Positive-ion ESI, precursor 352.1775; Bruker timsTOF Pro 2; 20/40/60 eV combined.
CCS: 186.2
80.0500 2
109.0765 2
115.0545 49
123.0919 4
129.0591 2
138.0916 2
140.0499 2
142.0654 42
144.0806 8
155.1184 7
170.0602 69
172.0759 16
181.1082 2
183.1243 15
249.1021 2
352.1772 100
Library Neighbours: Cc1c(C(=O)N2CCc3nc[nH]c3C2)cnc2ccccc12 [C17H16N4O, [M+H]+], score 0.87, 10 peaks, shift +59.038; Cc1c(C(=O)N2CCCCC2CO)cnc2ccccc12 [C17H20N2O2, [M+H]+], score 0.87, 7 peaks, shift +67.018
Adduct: [M+H]+
Neutral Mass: 351.1695
Candidate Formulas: C16H22FN5O3 (-1.3 ppm), C19H21N5O2 (+2.0 ppm), C15H26FNO7 (+2.5 ppm), C13H23F2N5O4 (-4.5 ppm), C16H25N5O2S (-7.6 ppm); 40 CHNOPSFCl formulas within 10 ppm
Formula: C19H21N5O2
Fragments: 172.0759 C11H10NO+, 170.0602 C11H8NO+, 142.0654 C10H8N+
Smiles: COCCn1nnc2c1CCN(C(=O)c1cnc3ccccc3c1C)C2
